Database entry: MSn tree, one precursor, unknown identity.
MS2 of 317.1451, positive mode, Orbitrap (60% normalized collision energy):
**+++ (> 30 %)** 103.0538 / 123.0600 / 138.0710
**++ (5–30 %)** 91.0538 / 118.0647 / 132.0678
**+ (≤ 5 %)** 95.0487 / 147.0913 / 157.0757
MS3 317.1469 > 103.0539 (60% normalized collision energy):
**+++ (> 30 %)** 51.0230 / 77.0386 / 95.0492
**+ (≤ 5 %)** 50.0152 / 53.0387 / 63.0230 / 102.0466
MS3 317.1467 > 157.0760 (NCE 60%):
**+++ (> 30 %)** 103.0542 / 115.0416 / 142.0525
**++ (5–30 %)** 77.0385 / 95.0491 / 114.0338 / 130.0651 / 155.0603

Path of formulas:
C18H19F2N2O+ -(C10H12F2N2O)-> C8H7+
C18H19F2N2O+ -(C8H10F2O)-> C10H9N2+
{"adduct": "[M+H]+", "formula": "C18H18F2N2O", "smiles": "CC(C(=O)Nc1ccc2c(c1F)CCNC2)c1ccccc1F"}
